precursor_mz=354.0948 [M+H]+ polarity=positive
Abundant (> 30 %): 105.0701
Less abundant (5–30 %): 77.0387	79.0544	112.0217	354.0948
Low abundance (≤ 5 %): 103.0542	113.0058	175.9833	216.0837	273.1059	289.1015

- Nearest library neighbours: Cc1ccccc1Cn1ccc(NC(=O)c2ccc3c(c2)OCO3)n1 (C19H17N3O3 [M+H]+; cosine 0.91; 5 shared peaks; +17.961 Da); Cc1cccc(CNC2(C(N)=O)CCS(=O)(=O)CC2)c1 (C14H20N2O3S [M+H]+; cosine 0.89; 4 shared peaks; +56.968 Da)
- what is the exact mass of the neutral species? 353.0868
- Formulas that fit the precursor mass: C15H16F5NOS (+0.7 ppm), C15H19N3O3S2 (+2.1 ppm), C10H21ClFNO9 (-3.9 ppm), C19H15NO6 (-6.8 ppm); 100 CHNOPSFCl formulas within 10 ppm
- What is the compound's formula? C15H19N3O3S2
- Fragment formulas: 112.0217 C5H6NS+, 105.0701 C8H9+, 77.0387 C6H5+
- What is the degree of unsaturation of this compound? 8
- Which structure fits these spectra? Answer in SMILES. c1(CNC(=O)N(C)Cc2ccc(C)cc2)ccc(S(N)(=O)=O)s1
- MS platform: Bruker timsTOF Pro 2
- CE: 20/40/60 eV combined
- CCS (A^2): 180.2
